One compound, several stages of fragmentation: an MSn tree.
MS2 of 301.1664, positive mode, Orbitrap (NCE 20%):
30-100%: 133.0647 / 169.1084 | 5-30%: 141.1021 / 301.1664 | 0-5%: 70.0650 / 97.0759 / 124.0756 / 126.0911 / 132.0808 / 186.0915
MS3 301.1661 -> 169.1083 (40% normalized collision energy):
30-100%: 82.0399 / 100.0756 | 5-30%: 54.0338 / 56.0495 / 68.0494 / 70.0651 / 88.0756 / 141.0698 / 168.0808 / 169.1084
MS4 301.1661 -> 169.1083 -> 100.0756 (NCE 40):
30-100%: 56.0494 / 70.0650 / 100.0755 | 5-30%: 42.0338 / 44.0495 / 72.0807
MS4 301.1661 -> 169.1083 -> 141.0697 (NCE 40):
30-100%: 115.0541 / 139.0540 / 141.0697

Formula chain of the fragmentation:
C16H21N4O2+ -(C9H8O)-> C7H13N4O+ -(C2H3N3)-> C5H10NO+
- Ion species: [M+H]+
- What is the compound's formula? C16H20N4O2
- Enter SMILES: OC1c2ccccc2CC1n1cc(CN2CCOCC2)nn1
